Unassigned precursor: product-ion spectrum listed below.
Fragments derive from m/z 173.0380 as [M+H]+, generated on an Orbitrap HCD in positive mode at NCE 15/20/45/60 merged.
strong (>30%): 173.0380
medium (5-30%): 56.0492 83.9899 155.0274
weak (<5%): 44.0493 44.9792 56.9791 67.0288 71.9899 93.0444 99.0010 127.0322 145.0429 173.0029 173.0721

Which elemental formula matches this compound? C6H8N2O2S
Can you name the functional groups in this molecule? carboxylic acid, aniline nitrogen, thiazole
In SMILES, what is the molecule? CCNc1nc(C(=O)O)cs1
